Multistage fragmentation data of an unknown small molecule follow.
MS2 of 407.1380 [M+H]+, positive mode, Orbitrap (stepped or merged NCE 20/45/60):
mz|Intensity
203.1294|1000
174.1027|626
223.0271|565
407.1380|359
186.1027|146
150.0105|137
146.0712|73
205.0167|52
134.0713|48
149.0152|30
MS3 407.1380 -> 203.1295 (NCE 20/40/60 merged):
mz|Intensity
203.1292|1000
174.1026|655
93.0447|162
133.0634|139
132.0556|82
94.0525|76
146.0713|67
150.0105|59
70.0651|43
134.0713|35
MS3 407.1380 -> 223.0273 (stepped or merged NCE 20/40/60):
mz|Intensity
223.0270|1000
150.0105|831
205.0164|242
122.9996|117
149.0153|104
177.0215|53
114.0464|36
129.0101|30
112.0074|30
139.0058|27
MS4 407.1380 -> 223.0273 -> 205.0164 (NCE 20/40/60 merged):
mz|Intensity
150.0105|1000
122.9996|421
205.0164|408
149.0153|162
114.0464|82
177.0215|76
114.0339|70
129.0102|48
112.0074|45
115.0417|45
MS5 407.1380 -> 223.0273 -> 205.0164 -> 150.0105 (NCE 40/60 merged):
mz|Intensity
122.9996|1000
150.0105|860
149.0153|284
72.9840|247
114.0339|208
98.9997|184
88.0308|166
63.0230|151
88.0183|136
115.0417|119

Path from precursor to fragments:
C21H20ClN6O+ -(C10H5ClN2O)-> C11H15N4+
FORMULA: C21H19ClN6O
SMILES: O=C(c1cc(-c2ccc(Cl)cc2)n[nH]1)N1CCCC(c2nnc3ccccn23)C1
